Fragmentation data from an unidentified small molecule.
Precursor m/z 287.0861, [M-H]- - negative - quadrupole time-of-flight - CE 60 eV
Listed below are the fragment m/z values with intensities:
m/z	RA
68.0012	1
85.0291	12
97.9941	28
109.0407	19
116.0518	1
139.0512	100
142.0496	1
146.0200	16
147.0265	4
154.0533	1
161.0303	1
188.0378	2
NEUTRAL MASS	288.0932
FRAGMENTS	97.9941 C3H2N2S-, 85.0291 C4H5O2-
FORMULA	C15H16N2O2S
GROUPS	amide; benzene ring; thiazole
SMILES	O=C(Nc1nc(Cc2ccccc2)cs1)C1CCOC1
